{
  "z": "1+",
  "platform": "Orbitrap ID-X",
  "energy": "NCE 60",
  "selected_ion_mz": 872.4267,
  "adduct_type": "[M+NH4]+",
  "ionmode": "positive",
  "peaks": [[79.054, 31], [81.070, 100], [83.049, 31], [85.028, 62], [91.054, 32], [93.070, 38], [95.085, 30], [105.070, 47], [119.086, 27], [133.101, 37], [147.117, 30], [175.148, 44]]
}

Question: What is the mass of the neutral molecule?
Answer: 854.3936
Question: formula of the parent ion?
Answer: C42H66NO18+
Question: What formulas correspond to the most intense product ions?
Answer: 175.148 C13H19+, 133.101 C10H13+, 105.070 C8H9+, 93.070 C7H9+, 91.054 C7H7+, 85.028 C4H5O2+, 81.070 C6H9+, 79.054 C6H7+
Question: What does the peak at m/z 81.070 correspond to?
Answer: C6H9+
Question: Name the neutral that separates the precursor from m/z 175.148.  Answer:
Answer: C29H47NO18
Question: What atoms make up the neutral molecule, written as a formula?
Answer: C42H62O18
Question: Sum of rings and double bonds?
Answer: 12
Question: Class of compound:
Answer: Lipids and lipid-like molecules > Steroids and steroid derivatives > Steroid lactones
Question: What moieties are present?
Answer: alcohol; glycoside; steroid-type tetracycle
Question: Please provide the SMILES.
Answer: C1CC(OC2OC(CO)C(O)C(OC3OC(CO)C(O)C(O)C3OC3OC(C)C(O)C(O)C3O)C2O)C=C2CCC3C(CCC4(C)C(c5ccc(=O)oc5)CCC34O)C12C
